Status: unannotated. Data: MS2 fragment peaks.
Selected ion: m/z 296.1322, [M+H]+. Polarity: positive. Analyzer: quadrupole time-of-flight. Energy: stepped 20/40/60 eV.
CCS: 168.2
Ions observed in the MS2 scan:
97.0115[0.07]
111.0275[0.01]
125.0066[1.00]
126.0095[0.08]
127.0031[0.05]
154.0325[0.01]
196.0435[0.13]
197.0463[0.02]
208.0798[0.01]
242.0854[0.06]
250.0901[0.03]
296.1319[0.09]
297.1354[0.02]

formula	C15H21NO3S
smiles	CCOC(=O)CCN(CC1CC1)C(=O)c1ccc(C)s1
